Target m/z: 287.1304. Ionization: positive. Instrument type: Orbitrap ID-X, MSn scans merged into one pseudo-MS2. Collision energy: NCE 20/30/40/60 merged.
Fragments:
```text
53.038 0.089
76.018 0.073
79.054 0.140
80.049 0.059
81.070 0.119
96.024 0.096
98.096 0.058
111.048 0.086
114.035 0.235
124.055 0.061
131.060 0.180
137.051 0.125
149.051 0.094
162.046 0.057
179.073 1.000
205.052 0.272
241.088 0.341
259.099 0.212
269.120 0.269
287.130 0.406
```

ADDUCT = [M+H]+
CANDIDATE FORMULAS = C9H23ClN4O2S (+0.3 ppm), C15H15FN4O (+0.5 ppm), C17H19ClN2 (-1.9 ppm), C18H14N4 (+4.5 ppm); 12 CHNOPSFCl formulas within 5 ppm
FORMULA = C15H15FN4O
PRECURSOR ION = C15H16FN4O+
NEUTRAL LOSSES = H2O (water) to 269.120, C2H4 (ethylene) to 259.099
GROUPS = amide; pyridine; pyrazole; aryl fluoride
SMILES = O=C(Nc1ccn(-c2ncccc2F)n1)C1CC12CCC2
